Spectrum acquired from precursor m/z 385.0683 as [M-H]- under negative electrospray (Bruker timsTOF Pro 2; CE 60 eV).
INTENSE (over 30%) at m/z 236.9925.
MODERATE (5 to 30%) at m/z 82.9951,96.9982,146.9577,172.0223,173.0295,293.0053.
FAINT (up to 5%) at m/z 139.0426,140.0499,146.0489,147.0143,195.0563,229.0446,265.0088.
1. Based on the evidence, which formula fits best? C19H18N2O3S2
2. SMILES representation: c1cc(C(=O)N(C)Cc2ccccc2)ccc1NS(=O)(=O)c1cccs1
